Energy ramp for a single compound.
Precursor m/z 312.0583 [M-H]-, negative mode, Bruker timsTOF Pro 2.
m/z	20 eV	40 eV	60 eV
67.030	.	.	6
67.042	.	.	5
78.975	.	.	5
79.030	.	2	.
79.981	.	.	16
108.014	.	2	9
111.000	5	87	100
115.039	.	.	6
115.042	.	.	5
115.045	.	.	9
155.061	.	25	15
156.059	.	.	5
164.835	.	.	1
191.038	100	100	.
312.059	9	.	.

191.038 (C10H8ClN2-) dominates at low energy and 111.000 (C6H4Cl-) at high energy.
1. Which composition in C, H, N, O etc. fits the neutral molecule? C13H16ClN3O2S
2. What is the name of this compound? N-[2-(4-chlorophenyl)-2-(1H-imidazol-1-yl)ethyl]ethane-1-sulfonamide
3. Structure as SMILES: CCS(=O)(=O)NCC(c1ccc(Cl)cc1)n1ccnc1
